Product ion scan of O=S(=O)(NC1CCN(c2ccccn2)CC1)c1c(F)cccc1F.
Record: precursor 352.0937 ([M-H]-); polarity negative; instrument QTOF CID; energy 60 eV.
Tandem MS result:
LARGE [>30%]: 93.0147. MEDIUM [5-30%]: 109.0439; 113.0210.
